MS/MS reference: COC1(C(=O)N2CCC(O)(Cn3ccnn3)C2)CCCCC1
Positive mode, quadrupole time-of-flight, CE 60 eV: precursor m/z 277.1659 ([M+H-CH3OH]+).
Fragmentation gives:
m/z	65.038	69.057	70.041	71.072	77.036	77.039	79.054	81.069	82.065	107.071	109.064	111.080
Rel. Int.	4	3	4	4	4	22	100	98	5	5	4	3
assignment	C5H5+	C4H7N+	C2H4N3+	C4H9N+	-	C6H5+	C6H7+	C6H9+	C5H8N+	-	C7H9O+	C7H11O+
CCS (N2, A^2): 162.9
